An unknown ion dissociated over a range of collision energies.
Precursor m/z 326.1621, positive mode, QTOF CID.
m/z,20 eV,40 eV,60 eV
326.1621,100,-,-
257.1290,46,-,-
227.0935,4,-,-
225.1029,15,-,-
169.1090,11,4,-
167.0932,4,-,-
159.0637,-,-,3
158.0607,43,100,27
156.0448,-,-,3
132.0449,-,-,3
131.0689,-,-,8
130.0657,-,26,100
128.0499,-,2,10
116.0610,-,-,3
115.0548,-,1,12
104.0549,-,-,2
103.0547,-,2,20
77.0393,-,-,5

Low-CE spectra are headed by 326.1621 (C17H20N5O2+); high-CE spectra are headed by 130.0657 (C9H8N+).
Adduct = [M+H]+
Fragments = 257.1290 C15H17N2O2+; 225.1029 C14H13N2O+; 169.1090 C7H13N4O+; 158.0607 C10H8NO+; 130.0657 C9H8N+; 128.0499 C9H6N+
Formula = C17H19N5O2
Smiles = COC1CC(c2ncn[nH]2)N(Cc2cc3ccccc3[nH]c2=O)C1
